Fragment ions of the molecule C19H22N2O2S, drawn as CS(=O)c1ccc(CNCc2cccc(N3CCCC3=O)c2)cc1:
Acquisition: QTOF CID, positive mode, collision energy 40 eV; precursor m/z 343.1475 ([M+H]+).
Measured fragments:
strong (>30%): 174.0921
medium (5-30%): 107.0496 118.0658 130.0665 146.0972
weak (<5%): 91.0546 129.0708 131.0727
